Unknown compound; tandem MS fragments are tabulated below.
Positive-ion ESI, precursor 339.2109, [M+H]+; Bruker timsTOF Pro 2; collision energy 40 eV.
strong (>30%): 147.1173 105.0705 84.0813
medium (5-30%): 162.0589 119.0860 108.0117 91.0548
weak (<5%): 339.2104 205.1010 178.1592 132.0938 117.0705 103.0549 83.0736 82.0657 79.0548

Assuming [M+H]+, subtracting the adduct gives 339.2109 - 1.0073 = 338.2036 Da for the neutral.
Accurate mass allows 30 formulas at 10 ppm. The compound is C18H30N2O2S (+2.4 ppm, 5 rings plus double bonds).
Key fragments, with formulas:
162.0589 C6H12NO2S+, loss of C12H19N
147.1173 C11H15+, loss of C7H16N2O2S
119.0860 C9H11+, loss of C9H20N2O2S
108.0117 C2H6NO2S+, loss of C16H25N
105.0705 C8H9+, loss of C10H22N2O2S
91.0548 C7H7+, loss of C11H24N2O2S; benzyl/tropylium
84.0813 C5H10N+, loss of C13H21NO2S; tetrahydropyridinium (piperidine type)
83.0736 C5H9N+, loss of C13H22NO2S
Record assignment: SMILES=C(C)(C)c1ccc(CCN(C)C2CCN(S(C)(=O)=O)CC2)cc1; formula=C18H30N2O2S
